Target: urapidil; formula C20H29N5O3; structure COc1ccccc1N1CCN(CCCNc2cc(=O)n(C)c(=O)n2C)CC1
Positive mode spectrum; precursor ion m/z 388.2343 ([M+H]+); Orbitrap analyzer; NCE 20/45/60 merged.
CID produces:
Peak m/z  RelativeIntensity [%]  annotation
388.2339  100  C20H30N5O3+
190.1097  65
205.1332  60  C12H17N2O+
196.1076  47  C9H14N3O2+
70.0648  41  C4H8N+
233.1645  25  C14H21N2O+
82.0648  20  C5H8N+
219.1488  17  C13H19N2O+
162.0910  14  C10H12NO+
139.0863  13
141.0655  12  C6H9N2O2+
195.0648  10
168.0765  10  C7H10N3O2+
134.0598  8  C8H8NO+
84.0804  7  C5H10N+
131.0851  6  C10H11+
175.0865  6  C10H11N2O+
248.1753  6  C14H22N3O+
150.0910  5  C9H12NO+
97.0757  5  C5H9N2+
